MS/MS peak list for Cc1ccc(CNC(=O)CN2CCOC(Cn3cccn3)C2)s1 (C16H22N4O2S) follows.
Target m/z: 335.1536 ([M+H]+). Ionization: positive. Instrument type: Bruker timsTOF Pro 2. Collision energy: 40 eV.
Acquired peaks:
77.039 3
78.046 2
111.027 100 C6H7S+
112.076 10 C6H10NO+
113.022 5
125.072 3 C6H9N2O+
180.114 12 C9H14N3O+
Collision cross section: 179.4
